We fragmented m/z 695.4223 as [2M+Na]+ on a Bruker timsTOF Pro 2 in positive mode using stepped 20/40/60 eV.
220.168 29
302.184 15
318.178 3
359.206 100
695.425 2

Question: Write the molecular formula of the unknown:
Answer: C17H28N4O3
Question: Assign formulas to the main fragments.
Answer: 359.206 C17H28N4NaO3+, 220.168 C12H23NNaO+
Question: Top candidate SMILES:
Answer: Cc1nonc1CNC(=O)N1CCCCC1C1CC(C)CCC1O
